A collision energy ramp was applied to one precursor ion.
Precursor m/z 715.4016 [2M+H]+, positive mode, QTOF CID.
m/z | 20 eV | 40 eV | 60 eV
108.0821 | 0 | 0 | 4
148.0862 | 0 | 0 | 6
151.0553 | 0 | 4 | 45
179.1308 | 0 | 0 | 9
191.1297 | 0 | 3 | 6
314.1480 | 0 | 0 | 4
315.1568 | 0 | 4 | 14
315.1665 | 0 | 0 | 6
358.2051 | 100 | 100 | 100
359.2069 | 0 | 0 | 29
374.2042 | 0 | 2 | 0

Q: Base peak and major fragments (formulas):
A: 151.0553 C9H8FO+
Q: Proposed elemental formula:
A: C19H24FN5O
Q: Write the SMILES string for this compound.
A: CCc1ccc(F)cc1C(=O)N1CC2(CN(C)CC2c2nnc(C)[nH]2)C1
